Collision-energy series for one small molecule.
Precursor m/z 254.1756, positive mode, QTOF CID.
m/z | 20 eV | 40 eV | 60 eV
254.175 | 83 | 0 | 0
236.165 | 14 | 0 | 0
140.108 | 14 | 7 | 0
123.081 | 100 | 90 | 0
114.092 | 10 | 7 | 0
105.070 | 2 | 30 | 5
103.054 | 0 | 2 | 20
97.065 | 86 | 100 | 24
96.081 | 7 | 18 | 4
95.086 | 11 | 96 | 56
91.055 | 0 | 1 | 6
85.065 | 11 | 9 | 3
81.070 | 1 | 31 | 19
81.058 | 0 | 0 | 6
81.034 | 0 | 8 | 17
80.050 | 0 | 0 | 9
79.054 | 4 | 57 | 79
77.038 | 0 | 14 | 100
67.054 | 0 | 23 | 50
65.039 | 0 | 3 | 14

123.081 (C8H11O+) rules the low-energy spectrum, and 77.038 (C6H5+) rules the high-energy one.
adduct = [M+H]+
fragments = 236.165 C14H22NO2+; 140.108 C8H14NO+; 123.081 C8H11O+; 114.092 C6H12NO+; 105.070 C8H9+; 103.054 C8H7+; 97.065 C6H9O+; 96.081 C6H10N+
formula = C14H23NO3
smiles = CC1OCCC1(O)CNC(=O)C1CC12CCCC2
